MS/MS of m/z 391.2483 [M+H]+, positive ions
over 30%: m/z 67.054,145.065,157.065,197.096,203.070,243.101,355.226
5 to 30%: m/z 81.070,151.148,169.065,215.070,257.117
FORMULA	C23H34O5
NEUTRAL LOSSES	H4O2 (two waters) to 355.226
NAME	Treprostinil
SMILES	CCCCCC(O)CCC1C(O)CC2Cc3c(cccc3OCC(=O)O)CC21
INSTRUMENT	Orbitrap ID-X
COLLISION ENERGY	stepped or merged NCE 15/20/60
